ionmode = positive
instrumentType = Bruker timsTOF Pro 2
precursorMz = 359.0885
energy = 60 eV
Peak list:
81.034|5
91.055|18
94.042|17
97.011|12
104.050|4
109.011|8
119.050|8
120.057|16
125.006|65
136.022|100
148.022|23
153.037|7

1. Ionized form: [M+H]+
2. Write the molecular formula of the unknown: C18H18N2O2S2
3. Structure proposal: CC(Sc1ccc(O)cc1)C(=O)N(C)Cc1nc2ccccc2s1
